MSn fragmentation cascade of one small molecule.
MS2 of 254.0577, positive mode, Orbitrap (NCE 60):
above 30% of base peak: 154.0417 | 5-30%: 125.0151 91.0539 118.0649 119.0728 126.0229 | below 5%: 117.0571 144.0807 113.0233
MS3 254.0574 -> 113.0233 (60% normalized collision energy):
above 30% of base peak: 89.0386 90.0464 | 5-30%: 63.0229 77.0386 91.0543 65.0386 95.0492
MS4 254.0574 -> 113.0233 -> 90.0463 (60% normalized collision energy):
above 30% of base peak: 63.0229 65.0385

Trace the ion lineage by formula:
C12H13ClNO3+ -(C7H8ClN)-> C5H5O3+
{"adduct": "[M+H]+", "formula": "C12H12ClNO3", "smiles": "Cc1ccc(Cl)cc1N1CC(C(=O)O)CC1=O"}
